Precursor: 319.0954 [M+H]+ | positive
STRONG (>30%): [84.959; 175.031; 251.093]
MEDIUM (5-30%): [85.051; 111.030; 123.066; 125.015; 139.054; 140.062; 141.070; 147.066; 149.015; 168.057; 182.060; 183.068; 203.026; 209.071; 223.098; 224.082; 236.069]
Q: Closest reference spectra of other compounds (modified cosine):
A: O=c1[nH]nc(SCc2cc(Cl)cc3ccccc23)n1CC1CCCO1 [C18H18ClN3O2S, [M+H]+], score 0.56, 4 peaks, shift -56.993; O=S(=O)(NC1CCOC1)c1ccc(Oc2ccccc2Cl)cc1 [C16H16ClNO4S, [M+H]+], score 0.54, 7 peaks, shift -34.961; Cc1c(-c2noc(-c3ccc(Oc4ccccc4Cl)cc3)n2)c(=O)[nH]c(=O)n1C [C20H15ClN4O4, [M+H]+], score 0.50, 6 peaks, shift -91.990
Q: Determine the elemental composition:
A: C15H15ClN4O2
Q: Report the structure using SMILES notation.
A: CCC1=C(C(=O)OC)C(c2ccccc2Cl)N2NC=NC2=N1
Q: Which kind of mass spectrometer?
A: Orbitrap ID-X
Q: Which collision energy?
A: 60% (normalized)
